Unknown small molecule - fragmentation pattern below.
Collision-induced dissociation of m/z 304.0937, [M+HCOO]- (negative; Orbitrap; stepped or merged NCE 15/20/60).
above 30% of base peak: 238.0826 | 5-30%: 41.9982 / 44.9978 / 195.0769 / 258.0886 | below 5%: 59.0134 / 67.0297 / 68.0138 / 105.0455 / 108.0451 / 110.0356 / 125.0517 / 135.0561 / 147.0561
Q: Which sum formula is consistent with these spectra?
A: C10H14FN3O4
Q: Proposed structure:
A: n1(C2OC(CO)C(O)C2(C)F)ccc(N)nc1=O
